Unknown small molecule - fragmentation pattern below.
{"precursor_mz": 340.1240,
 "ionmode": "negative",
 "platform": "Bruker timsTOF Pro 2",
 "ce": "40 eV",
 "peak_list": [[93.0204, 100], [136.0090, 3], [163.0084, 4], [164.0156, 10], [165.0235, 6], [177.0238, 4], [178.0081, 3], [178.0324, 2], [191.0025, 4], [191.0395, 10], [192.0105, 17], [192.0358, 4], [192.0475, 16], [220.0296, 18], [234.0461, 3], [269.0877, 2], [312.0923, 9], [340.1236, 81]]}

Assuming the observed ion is [M-H]-, M is 340.1240 + 1.0073 = 341.1313 Da.
Against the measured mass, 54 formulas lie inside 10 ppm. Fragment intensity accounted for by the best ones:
C17H19N5OS +0.7 ppm, 100%
C14H17F2N5O3 +3.9 ppm, 99%
C9H18ClF2N9O +6.4 ppm, 96%
C17H16FN5O2 +7.3 ppm, 97%
Spectrum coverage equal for C17H19N5OS and C14H17F2N5O3. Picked C17H19N5OS, +0.7 ppm, RDBE 11.
Given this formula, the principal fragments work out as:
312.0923 C15H14N5OS-, loss of ethylene (C2H4)
220.0296 C8H6N5OS-, loss of C9H12
192.0358 C7H6N5S-, loss of C10H12O
192.0105 C7H4N4OS-, loss of C10H14N
191.0025 C7H3N4OS-, loss of C10H15N
177.0238 C7H5N4S-, loss of C10H13NO
165.0235 C6H5N4S-, loss of C11H13NO
163.0084 C6H3N4S-, loss of C11H15NO
Pieces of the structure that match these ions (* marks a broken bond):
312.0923 *N(Cc1cccc(C)c1)C(=O)c1sc(-c2nnc[nH]2)nc1C
192.0105 *C(=O)c1sc(-c2nnc[nH]2)nc1C
191.0025 *C(=O)c1sc(-c2nnc[nH]2)nc1C
165.0235 *c1sc(-c2nnc[nH]2)nc1C
Confirmed: CCN(Cc1cccc(C)c1)C(=O)c1sc(-c2nnc[nH]2)nc1C (C17H19N5OS).
